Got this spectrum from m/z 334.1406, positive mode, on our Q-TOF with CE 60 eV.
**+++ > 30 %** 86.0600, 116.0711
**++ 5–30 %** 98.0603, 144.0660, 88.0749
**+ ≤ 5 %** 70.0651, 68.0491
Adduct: [M+H]+
Formula: C16H19N3O5
Smiles: C(c1nc(-c2ccc(C)c(OC)c2)no1)N1CCOCC1C(=O)O
